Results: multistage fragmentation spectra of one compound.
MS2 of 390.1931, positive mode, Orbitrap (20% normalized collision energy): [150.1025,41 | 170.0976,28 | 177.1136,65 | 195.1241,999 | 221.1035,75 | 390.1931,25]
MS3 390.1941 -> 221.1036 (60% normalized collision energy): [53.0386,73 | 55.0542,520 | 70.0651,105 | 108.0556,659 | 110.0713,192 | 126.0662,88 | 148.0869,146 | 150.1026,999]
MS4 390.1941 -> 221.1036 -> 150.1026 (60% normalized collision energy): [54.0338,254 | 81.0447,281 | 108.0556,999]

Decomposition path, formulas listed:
C19H25FN5O3+ -(C9H12FNO)-> C10H13N4O2+ -(C2HNO2)-> C8H12N3+
Q: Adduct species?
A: [M+H]+
Q: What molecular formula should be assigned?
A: C19H24FN5O3
Q: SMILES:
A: Cn1ccc(N2CCCC(NC(=O)NC(CO)Cc3ccc(F)cc3)C2=O)n1
